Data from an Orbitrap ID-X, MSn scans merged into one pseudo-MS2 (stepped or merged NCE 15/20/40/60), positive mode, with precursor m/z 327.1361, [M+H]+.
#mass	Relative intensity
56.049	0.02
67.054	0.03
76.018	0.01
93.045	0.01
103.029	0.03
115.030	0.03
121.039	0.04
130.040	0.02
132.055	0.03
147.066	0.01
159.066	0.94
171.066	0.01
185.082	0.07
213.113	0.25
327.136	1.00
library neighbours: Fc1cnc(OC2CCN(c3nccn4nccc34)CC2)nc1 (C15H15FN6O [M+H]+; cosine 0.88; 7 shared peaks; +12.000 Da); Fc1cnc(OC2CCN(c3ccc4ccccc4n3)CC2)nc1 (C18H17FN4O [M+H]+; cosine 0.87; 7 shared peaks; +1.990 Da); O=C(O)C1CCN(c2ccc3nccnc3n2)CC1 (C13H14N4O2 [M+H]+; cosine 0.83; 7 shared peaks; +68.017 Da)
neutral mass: 326.1291
formula: C16H15FN6O
smiles: C1(Oc2ncc(F)cn2)CCN(c2ncnc3ncccc23)CC1
